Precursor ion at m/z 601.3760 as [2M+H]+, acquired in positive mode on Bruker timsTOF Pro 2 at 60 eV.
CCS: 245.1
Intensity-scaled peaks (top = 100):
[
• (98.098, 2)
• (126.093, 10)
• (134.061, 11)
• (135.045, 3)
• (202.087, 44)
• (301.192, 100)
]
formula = C18H24N2O2
groups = amide, benzene ring, piperidine
smiles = Cc1cc(C(=O)N2CCCC(C)C2)ccc1NC(=O)C1CC1
name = N-[2-methyl-4-(3-methylpiperidine-1-carbonyl)phenyl]cyclopropanecarboxamide
